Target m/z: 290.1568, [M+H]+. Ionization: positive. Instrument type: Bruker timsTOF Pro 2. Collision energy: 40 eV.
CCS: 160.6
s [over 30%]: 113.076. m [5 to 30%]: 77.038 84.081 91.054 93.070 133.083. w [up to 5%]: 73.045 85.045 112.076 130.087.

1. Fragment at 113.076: C7H10F+
2. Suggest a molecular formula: C14H21F2NO3
3. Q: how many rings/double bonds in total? 4
4. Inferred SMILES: CC1(C(=O)N2CCCC(C(=O)O)C2)CCC(F)(F)CC1
